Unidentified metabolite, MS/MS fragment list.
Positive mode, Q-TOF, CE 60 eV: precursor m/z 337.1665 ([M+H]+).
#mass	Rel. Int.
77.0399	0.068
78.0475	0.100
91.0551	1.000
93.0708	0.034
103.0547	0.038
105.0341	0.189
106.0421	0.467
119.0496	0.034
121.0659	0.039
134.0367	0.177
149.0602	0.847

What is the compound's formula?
C19H20N4O2
Functional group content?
amide, methoxy, benzene ring
Annotation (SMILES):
COc1ccc(C)cc1C(=O)NC(Cn1cncn1)c1ccccc1
